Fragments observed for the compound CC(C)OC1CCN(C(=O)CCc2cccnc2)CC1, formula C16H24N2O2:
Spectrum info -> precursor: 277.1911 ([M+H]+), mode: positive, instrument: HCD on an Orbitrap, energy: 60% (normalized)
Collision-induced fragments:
intense (30-100%):
84.0804,106.0647,134.0596
moderate (5-30%):
55.0540,56.0492,92.0491,93.0569
faint (0-5%):
42.0337,67.0539,79.0538,82.0647,94.0647,96.0440,163.0861
